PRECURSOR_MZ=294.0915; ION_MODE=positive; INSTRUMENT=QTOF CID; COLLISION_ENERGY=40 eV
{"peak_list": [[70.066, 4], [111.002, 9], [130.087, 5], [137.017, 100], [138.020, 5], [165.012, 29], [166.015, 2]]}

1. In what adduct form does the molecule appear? [M+H]+
2. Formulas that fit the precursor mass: C13H15N3O3S (+2.8 ppm), C10H14ClF2N5O (-4.3 ppm), C13H15F4NS (-6.5 ppm); 43 CHNOPSFCl formulas within 10 ppm
3. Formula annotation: C13H15N3O3S
4. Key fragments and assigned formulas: 165.012 C7H5N2OS+, 137.017 C6H5N2S+, 130.087 C6H12NO2+
5. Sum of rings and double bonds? 8
6. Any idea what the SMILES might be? c1cn2cc(CC(=O)N3CCCC3C(=O)OC)nc2s1
